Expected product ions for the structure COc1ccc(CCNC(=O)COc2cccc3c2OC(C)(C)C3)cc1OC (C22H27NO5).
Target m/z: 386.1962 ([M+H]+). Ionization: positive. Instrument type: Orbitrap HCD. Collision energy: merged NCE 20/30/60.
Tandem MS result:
#m/z,INTENSITY
105.069,0.090
135.044,0.167
150.067,0.271
164.083,0.078
165.091,1.000
177.091,0.110
386.196,0.545
